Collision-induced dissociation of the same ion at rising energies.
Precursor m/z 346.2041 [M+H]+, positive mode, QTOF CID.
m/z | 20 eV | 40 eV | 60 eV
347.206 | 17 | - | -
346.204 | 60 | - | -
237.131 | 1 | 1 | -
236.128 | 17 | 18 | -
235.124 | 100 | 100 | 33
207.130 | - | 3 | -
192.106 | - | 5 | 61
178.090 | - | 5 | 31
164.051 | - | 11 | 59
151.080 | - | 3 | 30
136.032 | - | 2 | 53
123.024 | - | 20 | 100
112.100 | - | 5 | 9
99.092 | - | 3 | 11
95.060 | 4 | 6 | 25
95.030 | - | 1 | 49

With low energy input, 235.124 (C13H16FN2O+) is the prominent product ion; with high energy input, 123.024 (C7H4FO+) is.
Q: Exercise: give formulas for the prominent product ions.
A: 235.124 C13H16FN2O+; 192.106 C11H13FN2+; 178.090 C10H11FN2+; 164.051 C9H7FNO+; 151.080 C9H10FN+; 123.024 C7H4FO+; 99.092 C5H11N2+; 95.060 C5H7N2+
Q: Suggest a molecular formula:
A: C18H24FN5O
Q: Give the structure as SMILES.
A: CCN1CCN(c2ccc(C(=O)NCc3nccn3C)cc2F)CC1
